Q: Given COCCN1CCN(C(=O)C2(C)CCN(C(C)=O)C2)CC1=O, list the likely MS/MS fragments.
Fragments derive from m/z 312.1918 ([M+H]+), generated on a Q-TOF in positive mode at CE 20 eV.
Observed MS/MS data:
m/z (Th)  height  Ion
280.1658  100  C14H22N3O3+
312.1919  74  C15H26N3O4+
84.0807  33  C5H10N+
126.0916  26  C7H12NO+
159.1139  6  C7H15N2O2+
127.0894  4
126.0794  4  C6H10N2O+
270.1807  2  C13H24N3O3+
154.0872  2  C8H12NO2+
